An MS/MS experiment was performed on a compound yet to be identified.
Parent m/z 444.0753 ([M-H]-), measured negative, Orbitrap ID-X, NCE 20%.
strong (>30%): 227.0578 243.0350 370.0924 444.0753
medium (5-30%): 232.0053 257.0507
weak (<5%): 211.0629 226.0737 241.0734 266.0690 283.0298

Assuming [M-H]-, what neutral mass results? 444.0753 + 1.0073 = 445.0826 Da.
Of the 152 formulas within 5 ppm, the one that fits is C20H14F3N5O2S (+1.2 ppm, RDBE 15).
Formulas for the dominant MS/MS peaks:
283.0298 C13H7N4O2S-, loss of C7H6F3N
257.0507 C12H9N4OS-, loss of C8H4F3NO
243.0350 C11H7N4OS-, loss of C9H6F3NO
232.0053 C9H5F3NOS-, loss of C11H8N4O
211.0629 C11H7N4O-, loss of C9H6F3NOS
For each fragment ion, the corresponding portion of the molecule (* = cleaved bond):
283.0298 *C(=O)CSc1nc2[nH]ncc2c(=O)n1-c1ccccc1
257.0507 *CSc1nc2[nH]ncc2c(=O)n1-c1ccccc1
243.0350 *Sc1nc2[nH]ncc2c(=O)n1-c1ccccc1
232.0053 *SCC(=O)Nc1cccc(C(F)(F)F)c1
Match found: C20H14F3N5O2S / O=C(CSc1nc2[nH]ncc2c(=O)n1-c1ccccc1)Nc1cccc(C(F)(F)F)c1
